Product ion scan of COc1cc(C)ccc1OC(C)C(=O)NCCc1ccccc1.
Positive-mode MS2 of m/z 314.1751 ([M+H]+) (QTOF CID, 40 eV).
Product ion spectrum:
+++, over 30%: 104.0625 [C8H8+],105.0702 [C8H9+] | ++, 5 to 30%: 79.0542 [C6H7+],86.0602 [C4H8NO+],91.0545 [C7H7+],107.0494 [C7H7O+],109.0651 [C7H9O+],123.0445 [C7H7O2+],131.0860,135.0443 [C8H7O2+],135.0806 [C9H11O+],136.0525 [C8H8O2+],138.0678 [C8H10O2+],148.1125 [C10H14N+],150.0679 [C9H10O2+],165.0914 [C10H13O2+]
CCS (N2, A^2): 176.1
